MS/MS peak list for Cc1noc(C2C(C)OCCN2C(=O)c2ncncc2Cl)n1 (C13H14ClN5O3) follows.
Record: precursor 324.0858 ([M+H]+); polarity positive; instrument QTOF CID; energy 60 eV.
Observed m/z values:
strong (>30%): 84.046 [C4H6NO+] 85.980 99.069 112.991 [C4H2ClN2+]
medium (5-30%): 98.061 [C5H8NO+] 129.022 141.022 168.033 [C7H7ClN3+]
weak (<5%): 85.053 99.996 115.007 [C4H4ClN2+] 126.056 [C6H8NO2+]
